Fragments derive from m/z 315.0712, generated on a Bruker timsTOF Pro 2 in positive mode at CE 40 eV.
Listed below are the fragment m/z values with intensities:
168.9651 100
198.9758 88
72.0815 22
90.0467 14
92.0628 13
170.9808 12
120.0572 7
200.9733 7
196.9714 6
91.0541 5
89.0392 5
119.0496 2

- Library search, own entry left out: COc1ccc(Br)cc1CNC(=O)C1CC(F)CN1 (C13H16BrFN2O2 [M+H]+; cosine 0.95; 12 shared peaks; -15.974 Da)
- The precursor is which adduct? [M+H]+
- Molecular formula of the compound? C13H19BrN2O2
- Write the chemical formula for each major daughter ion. 198.9758 C8H8BrO+; 168.9651 C7H6Br+; 92.0628 C7H8+; 90.0467 C7H6+; 72.0815 C4H10N+
- Best-matching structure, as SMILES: C(=O)(NCc1cc(Br)ccc1OC)C(N)C(C)C
- Known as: (2S)-2-amino-N-[(5-bromo-2-methoxyphenyl)methyl]-3-methylbutanamide
